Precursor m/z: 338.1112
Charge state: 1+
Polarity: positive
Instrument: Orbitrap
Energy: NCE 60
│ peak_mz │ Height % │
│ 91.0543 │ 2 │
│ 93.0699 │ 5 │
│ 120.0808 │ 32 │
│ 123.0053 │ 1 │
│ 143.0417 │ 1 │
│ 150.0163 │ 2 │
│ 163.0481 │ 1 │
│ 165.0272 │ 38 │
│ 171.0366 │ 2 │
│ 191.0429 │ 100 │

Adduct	[M+H]+
Neutral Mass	337.1038
Precursor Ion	C16H15F3N3O2+
Fragments	191.0429 C7H6F3N2O+, 165.0272 C5H4F3N2O+, 120.0808 C8H10N+, 93.0699 C7H9+
Formula	C16H14F3N3O2
Rdbe	10
Groups	amide, benzene ring, trifluoromethyl
Smiles	c1(=O)ccc(C(F)(F)F)nn1C(C)C(=O)N1Cc2ccccc2C1
